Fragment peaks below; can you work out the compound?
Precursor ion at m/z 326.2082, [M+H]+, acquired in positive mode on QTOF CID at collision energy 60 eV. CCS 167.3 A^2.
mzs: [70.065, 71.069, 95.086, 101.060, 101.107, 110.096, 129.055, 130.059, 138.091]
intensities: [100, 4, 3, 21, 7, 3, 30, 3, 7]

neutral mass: 325.2002
precursor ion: C16H28N3O4+
fragments: 138.091 C8H12NO+; 129.055 C6H9O3+; 101.107 C5H13N2+; 101.060 C5H9O2+; 70.065 C4H8N+
formula: C16H27N3O4
smiles: COC(=O)CC(C)C(=O)N1CCCC1C(=O)N1CCN(C)CC1
